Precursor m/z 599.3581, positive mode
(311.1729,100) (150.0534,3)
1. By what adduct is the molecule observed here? [2M+Na]+
2. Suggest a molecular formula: C17H24N2O2
3. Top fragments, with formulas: 311.1729 C17H24N2NaO2+
4. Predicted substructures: urea, benzene ring, pyrrolidine
5. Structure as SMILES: O=C(NCC1CCCO1)N1CCC(Cc2ccccc2)C1
6. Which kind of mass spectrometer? Bruker timsTOF Pro 2
7. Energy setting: 60 eV
8. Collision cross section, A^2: 246.6
